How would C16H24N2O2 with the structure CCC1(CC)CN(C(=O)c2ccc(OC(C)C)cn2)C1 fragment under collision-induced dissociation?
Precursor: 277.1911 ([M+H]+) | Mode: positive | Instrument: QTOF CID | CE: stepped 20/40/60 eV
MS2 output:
mzs = [235.145, 277.192, 94.030, 122.025, 151.051, 112.040, 114.129, 164.072, 139.051, 76.019];
intensities = [100, 81, 79, 47, 13, 5, 4, 4, 4, 3];
